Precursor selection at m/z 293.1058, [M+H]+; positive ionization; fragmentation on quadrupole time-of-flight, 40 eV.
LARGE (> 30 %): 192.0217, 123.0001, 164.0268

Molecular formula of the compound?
C15H17ClN2O2
Can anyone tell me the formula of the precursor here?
C15H18ClN2O2+
SMILES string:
Cn1c(C(=O)NC2CCOCC2)c(Cl)c2ccccc21
